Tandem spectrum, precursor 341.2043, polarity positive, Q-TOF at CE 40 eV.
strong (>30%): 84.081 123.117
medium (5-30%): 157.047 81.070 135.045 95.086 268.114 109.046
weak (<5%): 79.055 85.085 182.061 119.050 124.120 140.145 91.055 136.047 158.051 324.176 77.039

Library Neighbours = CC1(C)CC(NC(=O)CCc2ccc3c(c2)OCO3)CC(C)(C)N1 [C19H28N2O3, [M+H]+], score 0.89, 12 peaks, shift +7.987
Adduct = [M+H]+
Candidate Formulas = C18H26F2N2O2 (+2.3 ppm), C17H31ClF2O2 (-3.1 ppm), C10H25FN8O4 (-3.7 ppm), C16H34FO2PS (-9.1 ppm); 32 CHNOPSFCl formulas within 10 ppm
Formula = C18H26F2N2O2
Groups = amide, secondary amine, benzene ring, piperidine
Smiles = CC1(C)CC(NC(=O)Cc2ccccc2OC(F)F)CC(C)(C)N1
Name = 2-[2-(difluoromethoxy)phenyl]-N-(2,2,6,6-tetramethylpiperidin-4-yl)acetamide
